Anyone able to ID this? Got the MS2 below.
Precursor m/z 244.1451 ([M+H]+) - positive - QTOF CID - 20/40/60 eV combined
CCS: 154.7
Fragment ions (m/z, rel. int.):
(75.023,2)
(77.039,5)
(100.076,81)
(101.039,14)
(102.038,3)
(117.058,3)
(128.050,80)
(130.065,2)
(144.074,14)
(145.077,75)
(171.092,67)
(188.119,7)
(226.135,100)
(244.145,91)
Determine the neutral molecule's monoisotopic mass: 243.1372
Which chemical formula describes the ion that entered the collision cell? C14H18N3O+
Diagnostic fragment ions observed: 77.039 = phenyl
Elemental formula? C14H17N3O
Putative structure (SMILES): CCC(=O)NCCNc1ccc2ccccc2n1
